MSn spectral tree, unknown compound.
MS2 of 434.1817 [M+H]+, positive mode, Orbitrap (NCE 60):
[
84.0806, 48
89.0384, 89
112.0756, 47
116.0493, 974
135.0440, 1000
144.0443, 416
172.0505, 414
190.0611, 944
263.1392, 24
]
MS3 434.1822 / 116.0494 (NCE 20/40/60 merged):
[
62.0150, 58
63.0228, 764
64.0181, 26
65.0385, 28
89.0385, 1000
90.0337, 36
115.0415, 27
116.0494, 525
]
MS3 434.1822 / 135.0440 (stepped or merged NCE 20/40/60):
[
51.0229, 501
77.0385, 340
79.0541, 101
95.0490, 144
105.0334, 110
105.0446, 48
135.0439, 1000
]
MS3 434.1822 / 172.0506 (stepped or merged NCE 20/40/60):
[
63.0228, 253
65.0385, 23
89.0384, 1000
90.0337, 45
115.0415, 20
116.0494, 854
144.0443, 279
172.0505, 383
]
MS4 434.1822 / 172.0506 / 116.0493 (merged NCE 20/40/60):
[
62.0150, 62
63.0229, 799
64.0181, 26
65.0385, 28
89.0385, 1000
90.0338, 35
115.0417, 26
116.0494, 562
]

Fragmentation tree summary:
C23H24N5O4+, minus C15H18N4O4 gives C8H6N+
C23H24N5O4+, minus C15H17N5O2 gives C8H7O2+
C23H24N5O4+, minus C14H18N2O3 gives C9H6N3O+, minus CN2O gives C8H6N+
Formula: C23H23N5O4
Name: N-[(2H-1,3-BENZODIOXOL-5-YL)METHYL]-1-[5-(PYRIDIN-4-YL)-1H-PYRAZOLE-3-CARBONYL]PIPERIDINE-3-CARBOXAMIDE
Smiles: O=C(NCc1ccc2c(c1)OCO2)C1CCCN(C(=O)c2cc(-c3ccncc3)n[nH]2)C1
